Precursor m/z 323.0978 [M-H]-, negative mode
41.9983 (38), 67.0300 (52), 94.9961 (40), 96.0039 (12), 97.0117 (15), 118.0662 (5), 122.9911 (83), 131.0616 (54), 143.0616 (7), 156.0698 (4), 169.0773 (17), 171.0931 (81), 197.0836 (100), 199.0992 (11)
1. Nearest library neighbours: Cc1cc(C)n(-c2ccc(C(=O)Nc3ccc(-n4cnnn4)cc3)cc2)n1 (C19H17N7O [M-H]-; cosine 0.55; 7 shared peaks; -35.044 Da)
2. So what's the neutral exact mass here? 324.1045
3. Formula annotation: C17H16N4OS
4. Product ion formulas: 197.0836 C11H9N4-, 131.0616 C8H7N2-, 122.9911 C6H3OS-, 94.9961 C5H3S-, 67.0300 C3H3N2-
5. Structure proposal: c1cncn1-c1ccc(C(C)=NNC(=O)Cc2cccs2)cc1
6. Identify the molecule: N'-{1-[4-(1H-imidazol-1-yl)phenyl]ethylidene}-2-(2-thienyl)acetohydrazide
7. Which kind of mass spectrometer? Orbitrap ID-X
8. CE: NCE 60
